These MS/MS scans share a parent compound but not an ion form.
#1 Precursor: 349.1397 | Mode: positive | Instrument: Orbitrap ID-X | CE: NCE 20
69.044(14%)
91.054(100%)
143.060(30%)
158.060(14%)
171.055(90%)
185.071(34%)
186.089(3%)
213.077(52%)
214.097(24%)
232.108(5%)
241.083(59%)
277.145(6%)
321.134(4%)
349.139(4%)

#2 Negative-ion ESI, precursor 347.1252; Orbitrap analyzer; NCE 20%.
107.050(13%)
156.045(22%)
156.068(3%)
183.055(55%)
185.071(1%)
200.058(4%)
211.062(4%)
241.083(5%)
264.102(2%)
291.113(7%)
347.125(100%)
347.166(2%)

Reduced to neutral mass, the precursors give 348.1324 from 349.1397 as [M+H]+; 348.1325 from 347.1252 as [M-H]-.
{"formula": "C18H16N6O2", "fragments": "from the [M+H]+ precursor, 241.083 C11H9N6O+; 185.071 C11H9N2O+; 171.055 C10H7N2O+; 143.060 C9H7N2+; 91.054 C7H7+", "smiles": "CC1=C(C(=O)OCc2ccccc2)C(c2ccccn2)n2nnnc2N1"}
